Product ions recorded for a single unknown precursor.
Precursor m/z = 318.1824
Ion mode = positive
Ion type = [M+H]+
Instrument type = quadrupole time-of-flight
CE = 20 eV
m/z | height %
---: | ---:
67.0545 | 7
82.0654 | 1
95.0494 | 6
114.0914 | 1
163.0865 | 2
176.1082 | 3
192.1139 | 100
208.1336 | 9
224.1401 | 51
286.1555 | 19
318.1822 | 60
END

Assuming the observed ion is [M+H]+, M is 318.1824 - 1.0073 = 317.1751 Da.
At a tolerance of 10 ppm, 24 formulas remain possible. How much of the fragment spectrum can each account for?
C10H23N9OS +1.6 ppm, 99%
C17H23N3O3 +3.7 ppm, 100%
C11H24N7O2P +7.0 ppm, 100%
C10H20FN9O2 +8.6 ppm, 100%
Equal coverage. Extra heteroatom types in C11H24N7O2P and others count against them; C17H23N3O3 stands (+3.7 ppm, RDBE 8).
Fragment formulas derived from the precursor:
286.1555 C16H20N3O2+, loss of methanol (CH4O)
224.1401 C11H18N3O2+, loss of C6H6O
208.1336 C12H18NO2+, loss of C5H6N2O
192.1139 C10H14N3O+, loss of C7H10O2
95.0494 C6H7O+, loss of C11H17N3O2
67.0545 C5H7+, loss of C12H17N3O3
Substructures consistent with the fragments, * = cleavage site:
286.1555 *C1(c2nc(C3CC3)no2)CCN(C(=O)C2CC=CC2)CC1
224.1401 *N1CCC(OC)(c2nc(C3CC3)no2)CC1
208.1336 *C1(OC)CCN(C(=O)C2CC=CC2)CC1
192.1139 *N1CCC(*)(c2nc(C3CC3)no2)CC1
Verdict: COC1(c2nc(C3CC3)no2)CCN(C(=O)C2CC=CC2)CC1 (formula C17H23N3O3).
A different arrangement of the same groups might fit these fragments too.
